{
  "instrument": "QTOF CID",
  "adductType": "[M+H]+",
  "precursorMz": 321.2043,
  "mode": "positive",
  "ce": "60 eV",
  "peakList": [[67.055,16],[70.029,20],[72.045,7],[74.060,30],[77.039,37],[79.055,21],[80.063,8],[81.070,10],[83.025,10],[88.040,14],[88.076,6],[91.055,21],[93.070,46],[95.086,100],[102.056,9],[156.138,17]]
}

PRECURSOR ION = C15H25N6O2+
FORMULA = C15H24N6O2
RDBE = 7
SMILES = O=C(NCc1nnnn1C1CC1)N1CCOCC(C2CCC2)C1
